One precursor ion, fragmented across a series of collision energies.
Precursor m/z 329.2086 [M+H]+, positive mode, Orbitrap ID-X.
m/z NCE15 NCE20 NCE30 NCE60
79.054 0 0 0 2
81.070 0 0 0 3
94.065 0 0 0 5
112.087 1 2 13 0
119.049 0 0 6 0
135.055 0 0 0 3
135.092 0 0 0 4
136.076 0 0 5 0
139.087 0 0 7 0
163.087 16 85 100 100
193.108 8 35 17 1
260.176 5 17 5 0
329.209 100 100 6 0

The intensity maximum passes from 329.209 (C17H25N6O+) at low energy to 163.087 (C9H11N2O+) at high energy.
Annotated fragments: 260.176 C15H22N3O+, 193.108 C9H13N4O+, 163.087 C9H11N2O+, 112.087 C5H10N3+. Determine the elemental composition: C17H24N6O. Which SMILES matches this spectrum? Cn1nc2c(c1C(=O)N1CCCC(Cn3ccnn3)C1)CCCC2.
